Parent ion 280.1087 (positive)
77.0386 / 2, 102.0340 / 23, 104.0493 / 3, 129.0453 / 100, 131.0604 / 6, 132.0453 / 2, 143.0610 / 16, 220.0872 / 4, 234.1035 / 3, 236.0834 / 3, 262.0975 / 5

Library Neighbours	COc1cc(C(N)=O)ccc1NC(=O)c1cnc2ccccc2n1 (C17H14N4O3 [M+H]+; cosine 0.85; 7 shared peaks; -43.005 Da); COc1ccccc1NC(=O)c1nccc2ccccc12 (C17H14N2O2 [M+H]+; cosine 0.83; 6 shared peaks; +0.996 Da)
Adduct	[M+H]+
Formula	C16H13N3O2
Diagnostic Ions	77.0386 = phenyl
Groups	amide, methoxy, benzene ring
Smiles	COc1ccccc1NC(=O)c1cnc2ccccc2n1
Name	N-(2-methoxyphenyl)quinoxaline-2-carboxamide
Instrument	Bruker timsTOF Pro 2
Collision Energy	40 eV
Ccs	162.4
